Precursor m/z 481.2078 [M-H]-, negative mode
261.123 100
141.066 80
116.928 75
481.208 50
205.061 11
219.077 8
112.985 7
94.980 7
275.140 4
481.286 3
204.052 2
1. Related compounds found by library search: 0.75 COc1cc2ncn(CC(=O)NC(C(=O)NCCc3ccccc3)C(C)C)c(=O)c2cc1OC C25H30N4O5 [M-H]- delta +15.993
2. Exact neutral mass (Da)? 482.2165
3. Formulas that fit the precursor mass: C21H34F3N2O5P (-1.4 ppm), C29H36ClO2P (+1.9 ppm), C20H34Cl2F2N6O (+2.4 ppm), C17H31FN6O9 (+2.9 ppm), C25H30N4O6 (-3.0 ppm); 120 CHNOPSFCl formulas within 5 ppm
4. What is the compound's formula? C25H30N4O6
5. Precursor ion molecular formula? C25H29N4O6-
6. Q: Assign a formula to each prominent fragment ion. 275.140 C15H19N2O3-, 261.123 C14H17N2O3-, 219.077 C11H11N2O3-, 141.066 C6H9N2O2-
7. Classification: Organic acids and derivatives > Carboxylic acids and derivatives > Amino acids, peptides, and analogues
8. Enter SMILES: COc1cc2ncn(CC(=O)NC(C(=O)NCCc3ccc(O)cc3)C(C)C)c(=O)c2cc1OC
9. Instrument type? Orbitrap ID-X
10. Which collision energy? NCE 20
